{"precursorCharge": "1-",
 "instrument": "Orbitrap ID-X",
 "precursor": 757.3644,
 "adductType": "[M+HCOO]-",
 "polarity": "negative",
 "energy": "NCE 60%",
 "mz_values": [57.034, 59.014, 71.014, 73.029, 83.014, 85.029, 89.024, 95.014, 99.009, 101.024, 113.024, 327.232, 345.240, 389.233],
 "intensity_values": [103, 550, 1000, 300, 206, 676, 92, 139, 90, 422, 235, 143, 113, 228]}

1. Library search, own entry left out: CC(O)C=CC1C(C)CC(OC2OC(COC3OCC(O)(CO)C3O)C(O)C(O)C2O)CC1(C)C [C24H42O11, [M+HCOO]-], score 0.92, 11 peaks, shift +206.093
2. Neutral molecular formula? C36H56O14
3. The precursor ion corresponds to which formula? C37H57O16-
4. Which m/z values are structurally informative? 113.024 = hexuronic-acid or hexose ring fragment; 59.014 = acetate or sugar cross-ring ion
5. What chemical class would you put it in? Lipids and lipid-like molecules > Steroids and steroid derivatives > Steroid lactones
6. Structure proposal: COC1C(O)C(C)OC(OC2C(CO)OC(OC3CC(O)C4(C)C(CCC5C4CCC4(C)C(C6=CC(=O)OC6)CCC54O)C3)C(O)C2O)C1O
